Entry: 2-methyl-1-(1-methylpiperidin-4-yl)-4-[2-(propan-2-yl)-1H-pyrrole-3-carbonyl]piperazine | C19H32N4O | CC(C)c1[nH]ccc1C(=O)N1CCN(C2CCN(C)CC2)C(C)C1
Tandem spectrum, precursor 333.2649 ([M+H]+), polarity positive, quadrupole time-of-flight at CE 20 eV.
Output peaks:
strong (>30%): 333.2655 136.0761 198.1969 98.0971
CCS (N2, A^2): 180.8
